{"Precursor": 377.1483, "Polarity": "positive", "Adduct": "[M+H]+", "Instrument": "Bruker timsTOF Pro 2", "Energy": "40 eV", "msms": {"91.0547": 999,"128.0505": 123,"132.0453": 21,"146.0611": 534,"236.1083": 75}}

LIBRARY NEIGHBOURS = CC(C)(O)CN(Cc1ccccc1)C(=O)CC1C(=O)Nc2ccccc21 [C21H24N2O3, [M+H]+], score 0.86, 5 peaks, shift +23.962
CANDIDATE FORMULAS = C9H23Cl2FN10O (-1.9 ppm), C20H19F3N2O2 (+3.1 ppm), C18H16N8O2 (+3.7 ppm), C18H30ClO2PS (+4.7 ppm), C11H25FN4O7S (-4.7 ppm); 108 CHNOPSFCl formulas within 10 ppm
FORMULA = C20H19F3N2O2
FRAGMENTS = 91.0547 C7H7+
DIAGNOSTIC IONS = 91.0547 = benzyl/tropylium
SMILES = O=C1Nc2ccccc2C1CC(=O)N(CCC(F)(F)F)Cc1ccccc1
NAME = N-benzyl-2-(2-oxo-2,3-dihydro-1H-indol-3-yl)-N-(3,3,3-trifluoropropyl)acetamide
